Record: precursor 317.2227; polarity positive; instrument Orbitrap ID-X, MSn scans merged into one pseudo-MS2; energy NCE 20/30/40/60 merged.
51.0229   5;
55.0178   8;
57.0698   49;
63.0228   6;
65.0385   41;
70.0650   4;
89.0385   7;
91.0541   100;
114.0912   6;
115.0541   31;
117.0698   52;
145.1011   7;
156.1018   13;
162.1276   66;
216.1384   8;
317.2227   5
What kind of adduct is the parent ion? [M+H]+. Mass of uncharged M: 316.2151. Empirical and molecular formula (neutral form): C19H28N2O2. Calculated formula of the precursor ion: C19H29N2O2+. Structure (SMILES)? N(CCC(=O)N1CCCC1Cc1ccccc1)C(=O)C(C)(C)C. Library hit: N-[3-(2-benzylpyrrolidin-1-yl)-3-oxopropyl]-2,2-dimethylpropanamide.
